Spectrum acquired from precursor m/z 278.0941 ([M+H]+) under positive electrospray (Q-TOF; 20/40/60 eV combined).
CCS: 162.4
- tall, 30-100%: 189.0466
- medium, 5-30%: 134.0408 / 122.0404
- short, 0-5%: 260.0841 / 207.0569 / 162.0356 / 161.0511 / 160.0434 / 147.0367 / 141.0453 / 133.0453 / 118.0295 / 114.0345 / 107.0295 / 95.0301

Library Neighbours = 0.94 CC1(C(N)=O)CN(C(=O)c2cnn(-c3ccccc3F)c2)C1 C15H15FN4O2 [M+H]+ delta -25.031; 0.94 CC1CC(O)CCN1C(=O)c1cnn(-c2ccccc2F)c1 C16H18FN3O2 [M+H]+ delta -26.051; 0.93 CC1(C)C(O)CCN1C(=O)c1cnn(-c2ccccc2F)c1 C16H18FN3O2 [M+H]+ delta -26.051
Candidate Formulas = C13H12FN3O3 (+2.0 ppm), C10H13F2N3O4 (-2.1 ppm), C8H18F2NO5P (-8.1 ppm), C8H15N5O4S (+8.5 ppm); 33 CHNOPSFCl formulas within 10 ppm
Formula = C13H12FN3O3
Fragments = 189.0466 C10H6FN2O+; 95.0301 C6H4F+
Smiles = c1(F)ccccc1-n1cc(C(=O)NCCC(=O)O)cn1
